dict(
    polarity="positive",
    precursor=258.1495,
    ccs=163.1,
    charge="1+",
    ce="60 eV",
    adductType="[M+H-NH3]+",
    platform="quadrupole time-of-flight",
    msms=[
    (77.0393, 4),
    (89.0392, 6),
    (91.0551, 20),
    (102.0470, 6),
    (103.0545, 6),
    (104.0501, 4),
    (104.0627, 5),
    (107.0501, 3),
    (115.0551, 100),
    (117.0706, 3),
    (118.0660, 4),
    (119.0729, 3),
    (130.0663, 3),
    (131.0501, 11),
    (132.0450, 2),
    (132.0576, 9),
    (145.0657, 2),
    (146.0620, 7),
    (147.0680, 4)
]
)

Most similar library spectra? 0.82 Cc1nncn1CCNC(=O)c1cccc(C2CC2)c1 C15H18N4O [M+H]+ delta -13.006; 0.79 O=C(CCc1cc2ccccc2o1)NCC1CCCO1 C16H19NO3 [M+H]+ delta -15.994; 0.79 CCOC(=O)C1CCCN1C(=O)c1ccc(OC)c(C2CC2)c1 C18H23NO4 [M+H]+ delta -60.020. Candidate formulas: C9H22N8S (-0.1 ppm), C13H23FN2O3 (-1.8 ppm), C16H22N2O2 (+2.4 ppm), C15H27ClO2 (-4.3 ppm), C11H22F4N2O (+7.1 ppm); 9 CHNOPSFCl formulas within 10 ppm. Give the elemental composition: C16H22N2O2. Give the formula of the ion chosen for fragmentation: C16H20NO2+. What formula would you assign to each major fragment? 146.0620 C9H8NO+, 132.0576 C9H8O+, 131.0501 C9H7O+, 115.0551 C9H7+, 91.0551 C7H7+. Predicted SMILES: C(=O)(NC1CCCC1)C1(N)CCc2c(OC)cccc21.
